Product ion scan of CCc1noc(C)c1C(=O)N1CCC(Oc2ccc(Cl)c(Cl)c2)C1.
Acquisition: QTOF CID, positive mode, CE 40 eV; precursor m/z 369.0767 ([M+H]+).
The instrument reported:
68.014 = 47% C3H2NO+;
70.066 = 2% C4H8N+;
96.045 = 100% C5H6NO+;
138.056 = 44% C7H8NO2+;
158.977 = 4% C7H5Cl2+;
167.082 = 6% C8H11N2O2+;
186.972 = 6% C8H5Cl2O+;
207.114 = 4% C11H15N2O2+;
229.978 = 2% C9H6Cl2NO2+
Collision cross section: 185.6
